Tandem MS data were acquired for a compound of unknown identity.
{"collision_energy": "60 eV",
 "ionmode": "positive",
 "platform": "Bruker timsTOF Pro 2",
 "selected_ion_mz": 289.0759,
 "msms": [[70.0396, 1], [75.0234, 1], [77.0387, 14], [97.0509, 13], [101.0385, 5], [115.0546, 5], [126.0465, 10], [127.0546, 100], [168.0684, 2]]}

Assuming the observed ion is [M+H]+, M is 289.0759 - 1.0073 = 288.0686 Da.
Of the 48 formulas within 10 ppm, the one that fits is C13H12N4O2S (+1.8 ppm, RDBE 10).
Going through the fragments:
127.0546 C10H7+, loss of C3H6N4O2S
126.0465 C10H6+, loss of C3H7N4O2S
97.0509 C3H5N4+, loss of C10H8O2S
77.0387 C6H5+, loss of C7H8N4O2S; phenyl
Conclusion: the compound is Cn1ncnc1NS(=O)(=O)c1cccc2ccccc12, formula C13H12N4O2S.
Closely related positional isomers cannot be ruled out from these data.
